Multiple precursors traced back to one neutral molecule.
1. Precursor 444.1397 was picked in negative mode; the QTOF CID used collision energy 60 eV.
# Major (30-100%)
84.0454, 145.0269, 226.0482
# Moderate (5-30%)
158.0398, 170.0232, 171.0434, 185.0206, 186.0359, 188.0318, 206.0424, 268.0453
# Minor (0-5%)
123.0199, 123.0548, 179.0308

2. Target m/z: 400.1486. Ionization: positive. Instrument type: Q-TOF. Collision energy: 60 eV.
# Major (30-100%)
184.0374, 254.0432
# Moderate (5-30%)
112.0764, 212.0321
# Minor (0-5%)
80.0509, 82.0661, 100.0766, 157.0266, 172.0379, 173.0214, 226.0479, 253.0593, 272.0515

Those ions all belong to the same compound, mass 399.1415 from 444.1397 as [M+HCOO]-, 399.1413 from 400.1486 as [M+H]+.
What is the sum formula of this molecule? C18H20F3N3O4
For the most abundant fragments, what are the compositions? from the [M+HCOO]- precursor, 206.0424 C11H6F2NO-, 188.0318 C11H4F2N-, 186.0359 C11H5FNO-, 145.0269 C7H4F3-, 84.0454 C4H6NO-
Assigned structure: Cc1oc(-c2cccc(C(F)(F)F)c2)nc1C(=O)NCC1(CO)COCCN1
